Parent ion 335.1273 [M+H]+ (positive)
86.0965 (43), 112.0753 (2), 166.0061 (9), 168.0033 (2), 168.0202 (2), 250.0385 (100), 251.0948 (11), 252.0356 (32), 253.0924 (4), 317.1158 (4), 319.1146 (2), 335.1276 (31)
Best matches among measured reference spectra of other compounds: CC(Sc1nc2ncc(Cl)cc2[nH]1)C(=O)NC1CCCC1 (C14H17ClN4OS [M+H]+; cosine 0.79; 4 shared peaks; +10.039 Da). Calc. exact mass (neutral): 334.1197. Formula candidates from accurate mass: C16H19ClN4O2 (+1.1 ppm), C11H19ClF4N4O (+5.0 ppm), C22H14N4 (-5.5 ppm); 76 CHNOPSFCl formulas within 10 ppm. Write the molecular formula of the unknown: C16H19ClN4O2. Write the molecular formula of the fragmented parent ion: C16H20ClN4O2+. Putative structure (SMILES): Cc1noc(CNc2cc(Cl)ccc2C(=O)N2CCCCC2)n1. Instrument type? Bruker timsTOF Pro 2. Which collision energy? 20 eV. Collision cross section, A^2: 176.1.
